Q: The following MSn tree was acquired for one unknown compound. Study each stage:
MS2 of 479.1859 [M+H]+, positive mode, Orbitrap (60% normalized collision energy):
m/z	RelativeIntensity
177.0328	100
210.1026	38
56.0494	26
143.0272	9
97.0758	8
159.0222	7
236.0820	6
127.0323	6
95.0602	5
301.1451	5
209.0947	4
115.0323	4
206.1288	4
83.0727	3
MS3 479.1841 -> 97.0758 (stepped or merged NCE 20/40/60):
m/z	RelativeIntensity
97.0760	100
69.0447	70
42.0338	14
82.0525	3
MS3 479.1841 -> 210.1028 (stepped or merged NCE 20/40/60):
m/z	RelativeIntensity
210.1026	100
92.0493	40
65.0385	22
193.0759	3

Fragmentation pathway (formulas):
C24H27N6O3S+ -(C19H18N4O3S)-> C5H9N2+
C24H27N6O3S+ -(C11H15N3O3S)-> C13H12N3+
Question: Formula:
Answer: C24H26N6O3S
Question: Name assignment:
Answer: N-[4-(1H-1,3-BENZODIAZOL-2-YL)PHENYL]-1-[(1-ETHYL-1H-IMIDAZOL-4-YL)SULFONYL]PIPERIDINE-3-CARBOXAMIDE
Question: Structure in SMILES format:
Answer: CCn1cnc(S(=O)(=O)N2CCCC(C(=O)Nc3ccc(-c4nc5ccccc5[nH]4)cc3)C2)c1
